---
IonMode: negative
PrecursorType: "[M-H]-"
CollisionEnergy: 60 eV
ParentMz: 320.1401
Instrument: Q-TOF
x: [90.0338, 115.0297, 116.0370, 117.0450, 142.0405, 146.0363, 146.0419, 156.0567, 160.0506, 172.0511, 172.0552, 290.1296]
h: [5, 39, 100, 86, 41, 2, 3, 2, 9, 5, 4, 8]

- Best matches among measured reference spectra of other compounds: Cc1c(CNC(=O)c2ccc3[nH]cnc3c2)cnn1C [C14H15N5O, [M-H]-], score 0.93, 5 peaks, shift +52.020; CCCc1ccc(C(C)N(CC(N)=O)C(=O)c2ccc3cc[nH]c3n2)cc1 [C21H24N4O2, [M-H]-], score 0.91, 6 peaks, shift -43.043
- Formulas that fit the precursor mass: C19H19N3O2 (-1.1 ppm), C13H25Cl2N5 (-4.1 ppm), C15H15N9 (+7.3 ppm), C7H16F5N9 (+7.8 ppm); 34 CHNOPSFCl formulas within 10 ppm
- Based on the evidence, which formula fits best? C19H19N3O2
- Precursor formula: C19H18N3O2-
- Inferred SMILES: c1ccccc1C1CCN(C(=O)c2cccc3[nH]c(CO)nc23)C1
